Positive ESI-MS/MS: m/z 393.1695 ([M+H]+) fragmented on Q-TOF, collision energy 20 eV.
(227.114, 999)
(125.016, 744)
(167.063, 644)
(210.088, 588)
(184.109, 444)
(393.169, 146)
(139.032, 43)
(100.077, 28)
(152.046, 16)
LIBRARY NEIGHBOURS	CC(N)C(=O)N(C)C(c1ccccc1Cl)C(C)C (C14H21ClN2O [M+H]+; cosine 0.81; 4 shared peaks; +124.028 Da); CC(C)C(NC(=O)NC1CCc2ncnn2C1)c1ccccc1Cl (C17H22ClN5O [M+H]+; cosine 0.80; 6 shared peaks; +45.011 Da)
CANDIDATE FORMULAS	C15H26FN4O5P (-0.7 ppm), C19H25ClN4O3 (+1.8 ppm), C12H24N8O5S (+8.1 ppm), C15H21FN10S (-8.5 ppm); 129 CHNOPSFCl formulas within 10 ppm
FORMULA	C19H25ClN4O3
FRAGMENTS	227.114 C9H15N4O3+, 210.088 C9H12N3O3+, 184.109 C8H14N3O2+, 167.063 C10H12Cl+, 125.016 C7H6Cl+
DIAGNOSTIC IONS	125.016 = chlorobenzyl, 100.077 = methylene-morpholinium
RDBE	9
GROUPS	urea, benzene ring, morpholine, aryl chloride
SMILES	Cc1noc(C2CN(C(=O)NC(c3ccccc3Cl)C(C)C)CC(C)O2)n1
